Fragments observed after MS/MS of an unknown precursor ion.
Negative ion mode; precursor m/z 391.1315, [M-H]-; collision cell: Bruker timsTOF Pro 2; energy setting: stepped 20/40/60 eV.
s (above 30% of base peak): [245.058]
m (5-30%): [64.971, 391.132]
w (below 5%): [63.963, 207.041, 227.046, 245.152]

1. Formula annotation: C17H23F3N2O3S
2. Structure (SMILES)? O=S(=O)(CCc1ccc2c(c1)CCO2)NC1CCN(CC(F)(F)F)CC1
